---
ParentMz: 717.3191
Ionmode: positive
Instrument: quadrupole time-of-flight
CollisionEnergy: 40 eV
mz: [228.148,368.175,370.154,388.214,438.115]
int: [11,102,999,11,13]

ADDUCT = [2M+Na]+
FORMULA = C18H22FN3O3
SMILES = CC(C)(CNC(=O)CNC(=O)NCc1ccco1)c1ccccc1F
NAME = N-[2-(2-fluorophenyl)-2-methylpropyl]-2-({[(furan-2-yl)methyl]carbamoyl}amino)acetamide
